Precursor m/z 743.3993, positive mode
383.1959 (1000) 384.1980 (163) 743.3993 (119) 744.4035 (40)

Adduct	[2M+Na]+
Formula	C20H28N2O4
Precursor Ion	C40H56N4NaO8+
Instrument	Bruker timsTOF Pro 2
Collision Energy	20 eV
Ccs	282.1
